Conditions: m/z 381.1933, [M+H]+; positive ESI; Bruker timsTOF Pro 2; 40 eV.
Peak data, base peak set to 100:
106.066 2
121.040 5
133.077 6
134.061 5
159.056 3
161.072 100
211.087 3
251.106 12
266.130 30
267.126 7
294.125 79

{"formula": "C21H24N4O3", "groups": "amide; aniline nitrogen; benzene ring; pyridine; morpholine", "smiles": "Cc1ccc(NC(=O)c2ccc(NC3CC3)nc2)cc1C(=O)N1CCOCC1"}
